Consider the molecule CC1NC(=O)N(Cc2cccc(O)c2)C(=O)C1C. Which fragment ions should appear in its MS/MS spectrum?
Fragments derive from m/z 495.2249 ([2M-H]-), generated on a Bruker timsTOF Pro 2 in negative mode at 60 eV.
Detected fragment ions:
141.067:47  148.040:9  148.077:24  204.103:100  247.109:11
CCS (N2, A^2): 198.1
